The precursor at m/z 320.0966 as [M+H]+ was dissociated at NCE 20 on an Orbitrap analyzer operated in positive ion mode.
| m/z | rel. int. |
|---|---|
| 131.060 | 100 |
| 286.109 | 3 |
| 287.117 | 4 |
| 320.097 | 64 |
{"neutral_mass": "319.0892", "fragments": "131.060 C8H7N2+", "formula": "C17H13N5S", "groups": "thioether; pyridine; imidazole", "smiles": "c1cncc(-c2ccc(SCc3cn4ccccc4n3)nn2)c1"}
